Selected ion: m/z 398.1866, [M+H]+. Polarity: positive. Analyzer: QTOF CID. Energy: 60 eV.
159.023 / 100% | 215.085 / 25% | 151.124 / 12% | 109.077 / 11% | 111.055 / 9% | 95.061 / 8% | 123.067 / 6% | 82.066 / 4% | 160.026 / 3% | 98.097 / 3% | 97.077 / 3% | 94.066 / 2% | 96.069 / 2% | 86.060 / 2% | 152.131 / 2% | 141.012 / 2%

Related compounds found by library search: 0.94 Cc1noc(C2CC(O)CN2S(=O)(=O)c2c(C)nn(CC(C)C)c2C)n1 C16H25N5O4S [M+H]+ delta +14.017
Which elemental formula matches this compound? C17H27N5O4S
Calculated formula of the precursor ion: C17H28N5O4S+
Functional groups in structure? alcohol, sulfonamide, pyrrolidine, pyrazole
SMILES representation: O=S(=O)(c1c(C)nn(CC(C)C)c1C)N1CC(O)CC1c1nc(CC)no1
